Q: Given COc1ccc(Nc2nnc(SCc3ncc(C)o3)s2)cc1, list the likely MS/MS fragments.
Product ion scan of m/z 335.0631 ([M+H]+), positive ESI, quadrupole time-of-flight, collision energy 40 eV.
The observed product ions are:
mass = [96.045, 108.045, 122.061, 123.068, 128.017, 140.030, 147.056, 148.064, 166.033, 181.044, 182.051, 208.054, 223.995, 239.019, 240.027, 302.084]
RelativeIntensity = [100, 3, 11, 6, 3, 5, 3, 11, 4, 2, 2, 6, 2, 2, 33, 4]
